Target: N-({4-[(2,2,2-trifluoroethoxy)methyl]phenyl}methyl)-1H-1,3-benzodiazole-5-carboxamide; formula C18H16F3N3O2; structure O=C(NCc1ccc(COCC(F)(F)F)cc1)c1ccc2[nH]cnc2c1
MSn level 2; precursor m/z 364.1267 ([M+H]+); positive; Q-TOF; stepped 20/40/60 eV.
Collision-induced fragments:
strong (>30%): 145.0407 264.1138 364.1283
medium (5-30%): 117.0453 118.0530
weak (<5%): 90.0349 119.0606
CCS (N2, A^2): 174.3
